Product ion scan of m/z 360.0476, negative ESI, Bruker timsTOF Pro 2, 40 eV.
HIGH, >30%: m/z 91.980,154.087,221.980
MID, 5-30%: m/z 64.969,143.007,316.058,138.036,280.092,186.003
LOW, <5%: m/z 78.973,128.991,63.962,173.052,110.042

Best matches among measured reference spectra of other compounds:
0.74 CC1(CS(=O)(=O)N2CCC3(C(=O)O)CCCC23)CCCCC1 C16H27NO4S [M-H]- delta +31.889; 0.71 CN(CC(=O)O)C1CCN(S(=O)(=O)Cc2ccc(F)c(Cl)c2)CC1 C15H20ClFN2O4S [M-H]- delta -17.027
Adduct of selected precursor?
[M-H]-
Formulas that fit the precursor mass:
C15H17ClFNO4S (-0.6 ppm), C17H8FN7S (+0.8 ppm), C14H15ClF2N3O2P (-2.7 ppm), C16H15ClF3NOS (+9.4 ppm); 131 CHNOPSFCl formulas within 10 ppm
What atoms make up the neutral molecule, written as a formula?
C15H17ClFNO4S
Molecular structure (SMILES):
O=C(O)C1CN(S(=O)(=O)Cc2cc(F)ccc2Cl)CC1C1CC1
